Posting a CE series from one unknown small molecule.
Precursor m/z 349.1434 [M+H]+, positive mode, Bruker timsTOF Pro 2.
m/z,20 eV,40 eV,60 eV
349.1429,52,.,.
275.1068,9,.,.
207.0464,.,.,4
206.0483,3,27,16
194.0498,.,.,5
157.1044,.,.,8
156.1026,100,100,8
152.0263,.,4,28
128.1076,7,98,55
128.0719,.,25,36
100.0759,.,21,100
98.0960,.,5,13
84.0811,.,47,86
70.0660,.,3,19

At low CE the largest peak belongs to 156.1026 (C8H14NO2+); by high CE, 100.0759 (C5H10NO+) is largest.
Question: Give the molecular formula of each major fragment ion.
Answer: 206.0483 C10H9ClN3+, 156.1026 C8H14NO2+, 128.1076 C7H14NO+, 128.0719 C6H10NO2+, 100.0759 C5H10NO+, 98.0960 C6H12N+, 84.0811 C5H10N+, 70.0660 C4H8N+
Question: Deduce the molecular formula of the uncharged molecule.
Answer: C17H21ClN4O2
Question: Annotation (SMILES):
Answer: CCOC(=O)C1CCCN1Cc1nnc(-c2ccc(Cl)cc2)n1C
Question: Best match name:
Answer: ethyl (2R)-1-{[5-(4-chlorophenyl)-4-methyl-4H-1,2,4-triazol-3-yl]methyl}pyrrolidine-2-carboxylate
